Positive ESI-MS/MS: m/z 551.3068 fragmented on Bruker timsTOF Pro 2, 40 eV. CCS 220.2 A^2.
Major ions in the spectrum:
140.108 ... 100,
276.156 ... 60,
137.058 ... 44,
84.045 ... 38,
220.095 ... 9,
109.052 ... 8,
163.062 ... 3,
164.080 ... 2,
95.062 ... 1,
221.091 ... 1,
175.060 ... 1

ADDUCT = [2M+H]+
FORMULA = C12H17N7O
SMILES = CC(C)(C)N1CC(Nc2ccc3nnnn3n2)CC1=O
